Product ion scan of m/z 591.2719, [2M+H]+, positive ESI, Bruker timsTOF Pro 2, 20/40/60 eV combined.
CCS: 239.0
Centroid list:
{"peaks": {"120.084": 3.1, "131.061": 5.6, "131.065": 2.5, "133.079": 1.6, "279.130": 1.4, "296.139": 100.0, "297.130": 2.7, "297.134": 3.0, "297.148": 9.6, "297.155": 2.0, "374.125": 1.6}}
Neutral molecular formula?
C17H17N3O2
In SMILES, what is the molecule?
O=C(Cc1c[nH]c2ncccc12)Nc1ccc(CCO)cc1
